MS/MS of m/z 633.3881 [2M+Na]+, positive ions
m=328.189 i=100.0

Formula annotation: C18H27NO3
Major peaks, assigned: 328.189 C18H27NNaO3+
MS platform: Bruker timsTOF Pro 2
CE: 20 eV
Collision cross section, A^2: 252.4
